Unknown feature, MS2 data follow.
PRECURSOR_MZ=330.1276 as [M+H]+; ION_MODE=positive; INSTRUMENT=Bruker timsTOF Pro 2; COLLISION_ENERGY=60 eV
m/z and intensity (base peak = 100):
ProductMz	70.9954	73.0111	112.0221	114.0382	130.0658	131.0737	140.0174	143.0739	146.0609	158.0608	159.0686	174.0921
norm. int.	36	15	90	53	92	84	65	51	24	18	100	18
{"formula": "C17H19N3O2S", "groups": "amide, methoxy, benzene ring, indole, thiazole", "smiles": "COc1ccc2[nH]cc(CCNC(=O)c3sc(C)nc3C)c2c1", "name": "N-[2-(5-methoxy-1H-indol-3-yl)ethyl]-2,4-dimethyl-1,3-thiazole-5-carboxamide"}
